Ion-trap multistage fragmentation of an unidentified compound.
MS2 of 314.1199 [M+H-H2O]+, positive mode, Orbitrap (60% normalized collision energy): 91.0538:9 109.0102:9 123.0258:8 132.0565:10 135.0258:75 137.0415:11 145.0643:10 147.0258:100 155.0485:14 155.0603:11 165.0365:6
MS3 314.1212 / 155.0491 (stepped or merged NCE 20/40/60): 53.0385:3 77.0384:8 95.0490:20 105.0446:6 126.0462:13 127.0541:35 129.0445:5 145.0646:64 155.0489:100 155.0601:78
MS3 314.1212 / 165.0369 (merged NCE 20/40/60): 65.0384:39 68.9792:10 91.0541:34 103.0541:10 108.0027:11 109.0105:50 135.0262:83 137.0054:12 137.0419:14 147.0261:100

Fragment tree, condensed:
C18H20NO2S+, minus C9H11NO gives C9H9OS+
formula: C18H21NO3S
smiles: CCSc1ccccc1C(=O)NCC1(O)CCCc2occc21
